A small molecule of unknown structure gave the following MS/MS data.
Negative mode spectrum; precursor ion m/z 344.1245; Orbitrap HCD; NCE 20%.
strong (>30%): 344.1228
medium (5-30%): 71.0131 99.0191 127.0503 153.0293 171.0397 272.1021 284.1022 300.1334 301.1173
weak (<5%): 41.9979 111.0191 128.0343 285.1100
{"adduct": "[M-H]-", "formula": "C17H19N3O5", "smiles": "COc1ccc2[nH]cc(CCN3C(=O)NC(CCC(=O)O)C3=O)c2c1"}
